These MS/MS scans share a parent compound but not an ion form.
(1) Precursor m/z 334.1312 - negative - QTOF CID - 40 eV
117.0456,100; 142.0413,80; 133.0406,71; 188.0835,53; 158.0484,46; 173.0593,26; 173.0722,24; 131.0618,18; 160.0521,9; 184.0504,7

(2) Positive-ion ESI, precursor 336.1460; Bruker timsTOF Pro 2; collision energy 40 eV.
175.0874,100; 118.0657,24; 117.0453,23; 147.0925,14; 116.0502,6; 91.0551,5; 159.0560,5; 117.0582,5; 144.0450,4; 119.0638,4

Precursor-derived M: 335.1385 from 334.1312 as [M-H]-; 335.1387 from 336.1460 as [M+H]+.
Elemental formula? C18H17N5O2. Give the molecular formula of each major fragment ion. from the [M+H]+ precursor, 175.0874 C10H11N2O+, 147.0925 C9H11N2+, 118.0657 C8H8N+, 117.0453 C7H5N2+, 116.0502 C8H6N+. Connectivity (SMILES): Cc1nc(C(=O)NC2CC(=O)N(C)C2c2cccnc2)ccc1C#N.
